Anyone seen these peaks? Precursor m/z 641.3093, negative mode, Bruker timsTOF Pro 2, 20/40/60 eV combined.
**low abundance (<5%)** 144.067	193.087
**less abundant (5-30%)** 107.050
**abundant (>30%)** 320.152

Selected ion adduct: [2M-H]-. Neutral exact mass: 321.1576. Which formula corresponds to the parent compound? C17H23NO5. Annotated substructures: carboxylic acid; amide; benzene ring; morpholine. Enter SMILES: Cc1ccccc1OCCCC(=O)N1CCOC(CC(=O)O)C1.
